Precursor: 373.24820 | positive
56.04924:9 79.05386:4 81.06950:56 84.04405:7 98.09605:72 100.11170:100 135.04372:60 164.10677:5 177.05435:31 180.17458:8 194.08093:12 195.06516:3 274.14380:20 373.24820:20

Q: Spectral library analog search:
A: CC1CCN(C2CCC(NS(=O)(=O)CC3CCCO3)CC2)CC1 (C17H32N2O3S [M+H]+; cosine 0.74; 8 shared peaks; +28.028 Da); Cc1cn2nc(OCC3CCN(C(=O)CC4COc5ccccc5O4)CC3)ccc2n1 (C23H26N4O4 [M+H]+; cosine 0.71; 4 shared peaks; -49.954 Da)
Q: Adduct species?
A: [M+H]+
Q: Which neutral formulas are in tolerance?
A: C22H32N2O3 (-1.0 ppm), C18H36F3O2P (+1.1 ppm), C17H32F4N2O2 (+2.5 ppm); 15 CHNOPSFCl formulas within 5 ppm
Q: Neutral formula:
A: C22H32N2O3
Q: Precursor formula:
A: C22H33N2O3+
Q: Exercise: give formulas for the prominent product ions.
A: 274.14380 C16H20NO3+; 194.08093 C10H12NO3+; 177.05435 C10H9O3+; 135.04372 C8H7O2+; 100.11170 C6H14N+; 98.09605 C6H12N+; 81.06950 C6H9+; 56.04924 C3H6N+
Q: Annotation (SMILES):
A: CC1CCN(C2CCC(NC(=O)CC3COc4ccccc4O3)CC2)CC1
Q: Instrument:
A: Orbitrap ID-X
Q: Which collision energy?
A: 45% (normalized)
